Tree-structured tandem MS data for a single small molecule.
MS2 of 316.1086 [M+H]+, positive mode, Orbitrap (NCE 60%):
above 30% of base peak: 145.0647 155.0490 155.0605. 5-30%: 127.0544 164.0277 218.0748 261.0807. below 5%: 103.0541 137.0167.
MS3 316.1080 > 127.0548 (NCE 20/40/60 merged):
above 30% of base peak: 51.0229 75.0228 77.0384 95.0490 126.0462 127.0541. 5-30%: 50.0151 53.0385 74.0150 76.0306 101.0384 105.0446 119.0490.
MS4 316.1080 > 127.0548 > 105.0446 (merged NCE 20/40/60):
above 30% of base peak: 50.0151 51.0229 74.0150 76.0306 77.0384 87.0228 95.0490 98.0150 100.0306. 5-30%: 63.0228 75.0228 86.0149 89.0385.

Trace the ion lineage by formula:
C19H14N3O2+ -(C9H7N3O2)-> C10H7+
1. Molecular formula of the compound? C19H13N3O2
2. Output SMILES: O=C(Nc1nnc(-c2ccccc2)o1)c1ccc2ccccc2c1
